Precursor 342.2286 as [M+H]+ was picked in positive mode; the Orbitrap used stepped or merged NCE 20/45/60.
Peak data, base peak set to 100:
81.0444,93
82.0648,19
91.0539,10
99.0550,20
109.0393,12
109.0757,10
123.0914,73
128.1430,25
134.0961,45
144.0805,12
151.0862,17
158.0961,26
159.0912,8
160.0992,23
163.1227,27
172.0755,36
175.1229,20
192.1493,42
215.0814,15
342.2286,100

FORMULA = C19H27N5O
SMILES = CC(C)n1ccc(CC(=O)N2CCc3nc(C(C)(C)C)ncc3C2)n1
